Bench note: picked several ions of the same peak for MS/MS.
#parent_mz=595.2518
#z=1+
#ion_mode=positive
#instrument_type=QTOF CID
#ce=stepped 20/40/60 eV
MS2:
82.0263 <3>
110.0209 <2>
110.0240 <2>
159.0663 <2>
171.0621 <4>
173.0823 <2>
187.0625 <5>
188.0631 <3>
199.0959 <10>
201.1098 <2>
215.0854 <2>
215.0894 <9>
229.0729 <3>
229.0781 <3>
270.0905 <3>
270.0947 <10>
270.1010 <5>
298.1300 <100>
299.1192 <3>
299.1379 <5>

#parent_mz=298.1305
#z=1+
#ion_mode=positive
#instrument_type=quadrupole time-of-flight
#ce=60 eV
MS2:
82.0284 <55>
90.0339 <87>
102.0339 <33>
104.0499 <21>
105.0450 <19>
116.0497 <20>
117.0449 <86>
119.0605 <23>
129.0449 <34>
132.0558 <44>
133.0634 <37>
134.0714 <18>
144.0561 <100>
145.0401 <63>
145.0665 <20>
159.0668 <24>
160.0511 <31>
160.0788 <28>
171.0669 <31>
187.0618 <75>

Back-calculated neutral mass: 297.1223 from 595.2518 as [2M+H]+; 297.1232 from 298.1305 as [M+H]+.
1. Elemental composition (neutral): C15H15N5O2
2. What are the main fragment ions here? from the [2M+H]+ precursor, 298.1300 C15H16N5O2+, 187.0625 C9H7N4O+
3. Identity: N-[3-(4-ethyl-4H-1,2,4-triazol-3-yl)phenyl]-3-methyl-1,2-oxazole-5-carboxamide
4. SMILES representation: CCn1cnnc1-c1cccc(NC(=O)c2cc(C)no2)c1
